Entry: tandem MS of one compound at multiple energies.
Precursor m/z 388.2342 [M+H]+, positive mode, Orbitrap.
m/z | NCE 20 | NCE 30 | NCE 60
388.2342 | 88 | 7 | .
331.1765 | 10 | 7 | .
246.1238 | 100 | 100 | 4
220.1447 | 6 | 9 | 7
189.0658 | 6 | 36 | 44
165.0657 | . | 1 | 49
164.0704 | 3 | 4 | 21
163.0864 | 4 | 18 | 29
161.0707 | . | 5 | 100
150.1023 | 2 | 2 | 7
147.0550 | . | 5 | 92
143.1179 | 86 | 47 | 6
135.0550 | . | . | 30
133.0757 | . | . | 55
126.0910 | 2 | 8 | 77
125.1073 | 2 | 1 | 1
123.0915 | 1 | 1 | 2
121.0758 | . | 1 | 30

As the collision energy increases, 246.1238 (C13H16N3O2+) gives way to 161.0707 (C9H9N2O+) as the dominant ion.
FRAGMENTS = 331.1765 C17H23N4O3+, 246.1238 C13H16N3O2+, 189.0658 C10H9N2O2+, 165.0657 C8H9N2O2+, 164.0704 C9H10NO2+, 163.0864 C9H11N2O+, 161.0707 C9H9N2O+, 147.0550 C8H7N2O+
FORMULA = C20H29N5O3
SMILES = C1CC1N1C(=O)CCC(C(=O)N2CCCC(CC(N)=O)C2)C1c1cncn1C
